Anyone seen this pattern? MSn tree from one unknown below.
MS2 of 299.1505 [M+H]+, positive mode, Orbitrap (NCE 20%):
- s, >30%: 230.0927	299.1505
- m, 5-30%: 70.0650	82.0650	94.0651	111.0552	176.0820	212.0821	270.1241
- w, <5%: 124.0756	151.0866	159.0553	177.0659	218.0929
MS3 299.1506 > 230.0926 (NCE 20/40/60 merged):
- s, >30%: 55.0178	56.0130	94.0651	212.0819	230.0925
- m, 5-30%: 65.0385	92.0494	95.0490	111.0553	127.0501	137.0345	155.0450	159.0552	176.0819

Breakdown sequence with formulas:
C16H19N4O2+ -(C4H7N)-> C12H12N3O2+
Molecular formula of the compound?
C16H18N4O2
Which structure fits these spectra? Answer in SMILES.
C(=O)(Cc1noc(C2CC23CCNC3)n1)Nc1ccccc1
